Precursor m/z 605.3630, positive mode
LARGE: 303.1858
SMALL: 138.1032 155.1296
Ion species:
[2M+H]+
State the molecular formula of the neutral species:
C13H26N4O2S
Moieties:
sulfonamide
What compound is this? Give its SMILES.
CC(C)c1nnc(CNS(=O)(=O)CCC(C)(C)C)n1C
MS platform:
Bruker timsTOF Pro 2
CE:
20/40/60 eV combined
CCS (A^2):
250.6
